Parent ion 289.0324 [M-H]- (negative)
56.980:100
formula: C10H14N2O4S2
rdbe: 5
groups: carboxylic acid; sulfonamide; piperidine; thiazole
name: 2-(1-methanesulfonylpiperidin-4-yl)-1,3-thiazole-5-carboxylic acid
smiles: CS(=O)(=O)N1CCC(c2ncc(C(=O)O)s2)CC1
instrument: Orbitrap ID-X
collision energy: NCE 60%
